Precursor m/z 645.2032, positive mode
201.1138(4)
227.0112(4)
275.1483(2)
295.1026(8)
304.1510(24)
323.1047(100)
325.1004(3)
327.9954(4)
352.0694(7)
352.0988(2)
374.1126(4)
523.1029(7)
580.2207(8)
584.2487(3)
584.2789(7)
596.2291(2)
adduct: [2M+H]+
formula: C16H11FN6O
instrument: Bruker timsTOF Pro 2
collision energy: 20 eV
ccs: 235.8
